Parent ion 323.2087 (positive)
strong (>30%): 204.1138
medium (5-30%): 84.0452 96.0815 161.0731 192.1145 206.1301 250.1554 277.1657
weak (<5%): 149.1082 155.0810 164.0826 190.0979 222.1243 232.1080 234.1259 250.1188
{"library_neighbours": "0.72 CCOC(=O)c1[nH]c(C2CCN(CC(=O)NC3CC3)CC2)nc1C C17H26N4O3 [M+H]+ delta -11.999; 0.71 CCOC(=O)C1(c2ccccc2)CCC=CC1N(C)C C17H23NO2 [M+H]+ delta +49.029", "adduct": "[M+H]+", "candidate_formulas": "C16H26N4O3 (+2.9 ppm), C14H23FN8 (-4.8 ppm), C10H27N8O2P (+6.1 ppm); 17 CHNOPSFCl formulas within 10 ppm", "formula": "C16H26N4O3", "fragments": "206.1301 C11H16N3O+; 204.1138 C11H14N3O+; 192.1145 C10H14N3O+", "smiles": "O=C(CN(C)C)N1CCC(c2nc(C)c(C(=O)OCC)[nH]2)CC1", "instrument": "Bruker timsTOF Pro 2", "collision_energy": "40 eV", "ccs": "173.0"}
